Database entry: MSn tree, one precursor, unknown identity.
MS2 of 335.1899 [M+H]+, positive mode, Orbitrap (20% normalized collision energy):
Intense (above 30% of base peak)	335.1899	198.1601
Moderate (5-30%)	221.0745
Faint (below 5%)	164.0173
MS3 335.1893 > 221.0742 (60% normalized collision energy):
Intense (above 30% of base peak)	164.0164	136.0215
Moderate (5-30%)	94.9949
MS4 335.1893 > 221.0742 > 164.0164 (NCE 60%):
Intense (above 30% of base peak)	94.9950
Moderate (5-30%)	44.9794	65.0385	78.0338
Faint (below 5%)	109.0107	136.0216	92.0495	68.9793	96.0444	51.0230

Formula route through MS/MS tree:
C17H27N4OS+ -(C6H14N2)-> C11H13N2OS+ -(C3H7N)-> C8H6NOS+
1. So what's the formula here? C17H26N4OS
2. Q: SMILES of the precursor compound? CCN1CCN(CCCNC(=O)c2cc3sccc3n2C)CC1
3. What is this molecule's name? N-[3-(4-ethylpiperazin-1-yl)propyl]-4-methyl-4H-thieno[3,2-b]pyrrole-5-carboxamide
